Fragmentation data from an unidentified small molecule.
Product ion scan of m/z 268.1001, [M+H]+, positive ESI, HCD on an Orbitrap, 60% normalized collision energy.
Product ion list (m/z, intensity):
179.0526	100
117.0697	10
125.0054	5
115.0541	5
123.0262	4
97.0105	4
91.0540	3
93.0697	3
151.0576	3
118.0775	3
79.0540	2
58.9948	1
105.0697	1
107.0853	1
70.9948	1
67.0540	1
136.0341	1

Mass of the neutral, [M+H]+ basis: 268.1001 - 1.0073 = 267.0928 Da
Note: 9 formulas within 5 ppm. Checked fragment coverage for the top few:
C13H17NO3S -0.3 ppm, 100%
C8H18ClN5OS +2.9 ppm, 76%
C7H18N5O2PS +3.5 ppm, 100%
Rather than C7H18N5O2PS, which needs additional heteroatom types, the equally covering C13H17NO3S is selected (-0.3 ppm, RDBE 6).
How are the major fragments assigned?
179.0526 C10H11OS+, loss of C3H7NO2
125.0054 C6H5OS+, loss of C7H13NO2
123.0262 C7H7S+, loss of C6H11NO3
97.0105 C5H5S+, loss of C8H13NO3
Annotated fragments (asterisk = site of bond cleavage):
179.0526 *C(=O)c1cc2c(s1)CCCCC2
Pretty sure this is O=C(O)CCNC(=O)c1cc2c(s1)CCCCC2 - formula checks out as C13H17NO3S.
